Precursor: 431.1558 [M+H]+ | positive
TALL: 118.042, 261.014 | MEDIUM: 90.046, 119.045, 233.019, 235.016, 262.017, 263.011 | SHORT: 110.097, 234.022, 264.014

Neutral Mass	430.1482
Formula	C23H27ClN2O2S
Precursor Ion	C23H28ClN2O2S+
Smiles	Clc1ccc(SCc2ccc(C(=O)N3CCC(C(=O)NCCC)CC3)cc2)cc1
Instrument	Bruker timsTOF Pro 2
Collision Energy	40 eV
Ccs	205.7
